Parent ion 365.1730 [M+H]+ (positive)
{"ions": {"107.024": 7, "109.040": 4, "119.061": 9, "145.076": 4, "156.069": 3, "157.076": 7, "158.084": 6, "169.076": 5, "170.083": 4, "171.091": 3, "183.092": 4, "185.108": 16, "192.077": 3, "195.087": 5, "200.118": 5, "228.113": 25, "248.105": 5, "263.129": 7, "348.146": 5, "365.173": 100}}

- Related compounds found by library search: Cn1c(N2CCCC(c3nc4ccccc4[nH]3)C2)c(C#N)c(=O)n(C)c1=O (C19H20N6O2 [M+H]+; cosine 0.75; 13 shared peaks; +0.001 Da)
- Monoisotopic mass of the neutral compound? 364.1648
- Formula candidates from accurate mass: C19H20N6O2 (+2.6 ppm), C13H27F3N2O4S (+3.7 ppm), C24H22F2O (+5.1 ppm); 75 CHNOPSFCl formulas within 10 ppm
- What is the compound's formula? C19H20N6O2
- Main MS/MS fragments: 185.108 C12H13N2+, 157.076 C10H9N2+, 119.061 C7H7N2+
- Predicted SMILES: Cn1c(N2CCC(c3nc4ccccc4[nH]3)CC2)c(C#N)c(=O)n(C)c1=O
- Instrument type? Bruker timsTOF Pro 2
- Collision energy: stepped 20/40/60 eV
- CCS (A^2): 188.6
